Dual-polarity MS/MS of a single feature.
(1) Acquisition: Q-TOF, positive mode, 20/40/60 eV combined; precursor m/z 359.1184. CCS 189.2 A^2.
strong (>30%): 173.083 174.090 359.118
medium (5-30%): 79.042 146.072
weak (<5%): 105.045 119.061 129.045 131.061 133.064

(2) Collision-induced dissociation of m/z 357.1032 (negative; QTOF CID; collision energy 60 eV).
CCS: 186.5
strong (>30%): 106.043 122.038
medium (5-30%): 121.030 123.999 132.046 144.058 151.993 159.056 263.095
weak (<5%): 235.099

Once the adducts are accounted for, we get 358.1111 from 359.1184 as [M+H]+, 358.1105 from 357.1032 as [M-H]-.
What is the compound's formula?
C17H18N4O3S
Formula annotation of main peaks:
from the [M+H]+ precursor, 173.083 C9H9N4+; 146.072 C8H8N3+; 79.042 C5H5N+
What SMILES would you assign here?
O(C)c1ccc(S(=O)(=O)Nc2cc(-c3ccncc3)nn2C)c(C)c1
